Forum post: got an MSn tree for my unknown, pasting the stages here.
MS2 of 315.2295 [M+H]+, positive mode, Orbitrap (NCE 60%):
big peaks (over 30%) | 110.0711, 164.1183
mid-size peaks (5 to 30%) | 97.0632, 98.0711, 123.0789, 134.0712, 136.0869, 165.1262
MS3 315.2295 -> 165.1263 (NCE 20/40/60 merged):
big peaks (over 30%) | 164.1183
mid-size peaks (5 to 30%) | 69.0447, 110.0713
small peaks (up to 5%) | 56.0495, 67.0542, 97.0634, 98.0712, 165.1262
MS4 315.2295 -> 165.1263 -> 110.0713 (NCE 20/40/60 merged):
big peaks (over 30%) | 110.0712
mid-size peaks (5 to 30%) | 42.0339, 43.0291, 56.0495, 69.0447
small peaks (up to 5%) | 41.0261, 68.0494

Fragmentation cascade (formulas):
C17H27N6+ -(C8H12N3)-> C9H15N3+ -(C4H7)-> C5H8N3+
State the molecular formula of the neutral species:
C17H26N6
Give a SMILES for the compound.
CC(C)Cc1cc(N2CCC(Cc3nncn3C)CC2)ncn1
